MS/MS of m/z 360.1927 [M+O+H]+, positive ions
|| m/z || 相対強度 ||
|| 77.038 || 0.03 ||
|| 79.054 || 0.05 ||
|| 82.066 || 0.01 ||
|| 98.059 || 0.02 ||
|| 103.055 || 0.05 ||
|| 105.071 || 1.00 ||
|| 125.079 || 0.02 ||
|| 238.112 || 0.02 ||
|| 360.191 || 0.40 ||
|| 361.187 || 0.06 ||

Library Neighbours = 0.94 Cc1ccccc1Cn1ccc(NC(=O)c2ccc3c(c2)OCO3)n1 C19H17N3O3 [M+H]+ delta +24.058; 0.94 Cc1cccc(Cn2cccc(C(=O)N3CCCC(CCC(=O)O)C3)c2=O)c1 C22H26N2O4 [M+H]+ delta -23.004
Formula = C19H25N3O3
Diagnostic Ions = 77.038 = phenyl
Groups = amide, methoxy, tertiary amine, benzene ring, piperidine
Smiles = O(C)Cc1nocc1C(=O)NC1CCN(Cc2cccc(C)c2)CC1
Instrument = Bruker timsTOF Pro 2
Collision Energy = 20/40 eV combined
Ccs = 189.4
